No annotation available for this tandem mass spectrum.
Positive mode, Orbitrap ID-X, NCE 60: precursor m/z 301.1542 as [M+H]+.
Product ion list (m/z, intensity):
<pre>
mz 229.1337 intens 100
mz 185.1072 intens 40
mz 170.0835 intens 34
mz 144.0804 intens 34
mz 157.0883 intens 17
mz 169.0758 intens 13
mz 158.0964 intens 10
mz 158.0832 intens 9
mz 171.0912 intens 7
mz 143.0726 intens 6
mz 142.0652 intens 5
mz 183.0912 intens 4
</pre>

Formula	C17H20N2O3
Smiles	CCOC(=O)c1cnc2ccc(C)cc2c1N1CCOCC1
